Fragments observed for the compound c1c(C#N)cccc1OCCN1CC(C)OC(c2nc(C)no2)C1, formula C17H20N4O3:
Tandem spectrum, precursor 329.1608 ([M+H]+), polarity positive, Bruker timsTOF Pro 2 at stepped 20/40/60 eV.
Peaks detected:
Major	329.1612, 245.1292
Moderate	215.1189, 217.1346, 146.0610, 175.0874, 118.0660
Minor	189.1033, 116.0502, 102.0343, 91.0548, 82.0658
CCS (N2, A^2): 189.9
